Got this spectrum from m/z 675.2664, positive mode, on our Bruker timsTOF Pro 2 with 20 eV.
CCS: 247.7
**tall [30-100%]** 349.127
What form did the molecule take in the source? [2M+Na]+. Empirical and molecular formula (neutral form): C17H18N4O3. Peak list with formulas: 349.127 C17H18N4NaO3+.
